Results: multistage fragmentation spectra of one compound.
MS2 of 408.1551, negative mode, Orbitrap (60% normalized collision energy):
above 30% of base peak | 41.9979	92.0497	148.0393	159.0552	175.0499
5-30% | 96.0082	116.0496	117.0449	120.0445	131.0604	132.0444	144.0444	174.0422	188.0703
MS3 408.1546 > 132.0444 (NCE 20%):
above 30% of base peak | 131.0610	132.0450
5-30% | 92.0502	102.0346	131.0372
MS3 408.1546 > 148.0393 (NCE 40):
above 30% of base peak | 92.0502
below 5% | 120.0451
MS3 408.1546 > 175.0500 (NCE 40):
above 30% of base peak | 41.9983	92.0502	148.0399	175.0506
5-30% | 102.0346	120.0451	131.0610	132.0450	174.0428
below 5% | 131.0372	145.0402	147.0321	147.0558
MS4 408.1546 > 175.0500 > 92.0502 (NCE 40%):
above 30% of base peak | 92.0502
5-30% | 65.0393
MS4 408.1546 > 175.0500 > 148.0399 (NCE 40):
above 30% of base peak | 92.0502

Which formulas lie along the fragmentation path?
C22H22N3O5- -(C14H16N2O4)-> C8H6NO-
C22H22N3O5- -(C14H16N2O3)-> C8H6NO2-
C22H22N3O5- -(C13H15NO3)-> C9H7N2O2- -(C3HNO2)-> C6H6N-
C22H22N3O5- -(C13H15NO3)-> C9H7N2O2- -(CHN)-> C8H6NO2-
Q: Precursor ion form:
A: [M-H]-
Q: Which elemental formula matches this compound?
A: C22H23N3O5
Q: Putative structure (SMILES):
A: COC(=O)C(Cc1ccccc1)NC(=O)CCC1NC(=O)c2ccccc2NC1=O
